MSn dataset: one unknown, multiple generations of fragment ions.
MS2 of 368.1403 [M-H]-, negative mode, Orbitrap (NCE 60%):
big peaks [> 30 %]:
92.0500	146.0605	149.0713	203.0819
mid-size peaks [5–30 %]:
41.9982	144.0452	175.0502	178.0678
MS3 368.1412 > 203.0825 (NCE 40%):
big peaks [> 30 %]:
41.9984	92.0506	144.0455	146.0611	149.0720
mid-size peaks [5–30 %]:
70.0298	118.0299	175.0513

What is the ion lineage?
C20H19FN3O3- -(C9H8FNO)-> C11H11N2O2-
FORMULA: C20H20FN3O3
SMILES: N(C(=O)C1CC(=O)N(c2ccc(F)c(C)c2)C1)c1cccc(C(=O)NC)c1
